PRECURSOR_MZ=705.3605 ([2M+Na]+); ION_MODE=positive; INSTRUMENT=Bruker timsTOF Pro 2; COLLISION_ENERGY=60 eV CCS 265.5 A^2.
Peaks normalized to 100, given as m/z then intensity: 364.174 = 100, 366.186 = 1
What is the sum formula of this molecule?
C18H23N5O2
